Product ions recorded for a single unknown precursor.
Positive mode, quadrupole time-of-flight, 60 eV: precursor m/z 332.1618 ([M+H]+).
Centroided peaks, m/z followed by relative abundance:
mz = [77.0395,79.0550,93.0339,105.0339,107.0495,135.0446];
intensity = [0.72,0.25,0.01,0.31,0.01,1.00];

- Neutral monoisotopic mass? 331.1532
- Molecular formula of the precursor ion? C17H22N3O4+
- For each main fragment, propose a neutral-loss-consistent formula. 135.0446 C8H7O2+; 105.0339 C7H5O+; 77.0395 C6H5+
- What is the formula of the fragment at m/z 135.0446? C8H7O2+
- If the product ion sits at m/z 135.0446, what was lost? C9H15N3O2
- Substructure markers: 77.0395 = phenyl
- Determine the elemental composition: C17H21N3O4
- Count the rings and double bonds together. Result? 9
- What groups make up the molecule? alcohol, tertiary amine, benzene ring, piperidine
- Translate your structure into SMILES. Cc1noc(CC2(O)CCCN(Cc3cccc4c3OCO4)C2)n1
